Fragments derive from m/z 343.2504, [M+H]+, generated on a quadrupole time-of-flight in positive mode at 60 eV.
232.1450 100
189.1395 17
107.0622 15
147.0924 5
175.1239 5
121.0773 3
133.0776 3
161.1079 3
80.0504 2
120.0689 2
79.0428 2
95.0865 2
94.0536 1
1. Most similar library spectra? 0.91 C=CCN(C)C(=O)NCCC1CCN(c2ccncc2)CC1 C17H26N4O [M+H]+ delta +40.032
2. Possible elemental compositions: C18H35N2O2P (-1.4 ppm), C12H32ClFN8 (+2.6 ppm), C20H30N4O (+3.4 ppm), C15H30F4N4 (+7.2 ppm); 13 CHNOPSFCl formulas within 10 ppm
3. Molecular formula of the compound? C20H30N4O
4. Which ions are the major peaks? 232.1450 C13H18N3O+; 189.1395 C12H17N2+; 175.1239 C11H15N2+; 161.1079 C10H13N2+; 147.0924 C9H11N2+; 133.0776 C8H9N2+; 121.0773 C7H9N2+; 107.0622 C6H7N2+
5. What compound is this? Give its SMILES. O=C(NCCC1CCN(c2ccncc2)CC1)N1CC2CCCC2C1
6. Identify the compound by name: N-{2-[1-(pyridin-4-yl)piperidin-4-yl]ethyl}-octahydrocyclopenta[c]pyrrole-2-carboxamide
